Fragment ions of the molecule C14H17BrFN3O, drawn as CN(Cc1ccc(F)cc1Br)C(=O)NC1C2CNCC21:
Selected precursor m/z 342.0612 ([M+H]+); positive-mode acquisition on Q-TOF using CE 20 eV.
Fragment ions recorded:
186.956  100 C7H5BrF+ | 125.072  96 C6H9N2O+ | 217.998  49 C8H10BrFN+ | 313.033  16 C13H15BrFN2O+ | 82.065  13 C5H8N+ | 342.062  10 C14H18BrFN3O+ | 229.999  7
